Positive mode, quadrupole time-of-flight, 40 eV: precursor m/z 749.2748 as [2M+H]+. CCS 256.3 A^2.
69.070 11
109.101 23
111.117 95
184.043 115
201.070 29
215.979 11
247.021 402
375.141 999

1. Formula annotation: C16H26N2O4S2
2. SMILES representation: CNS(=O)(=O)c1cccc(CNS(=O)(=O)CC2(C)CCCCC2)c1
3. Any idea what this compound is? N-methyl-3-{[(1-methylcyclohexyl)methanesulfonamido]methyl}benzene-1-sulfonamide
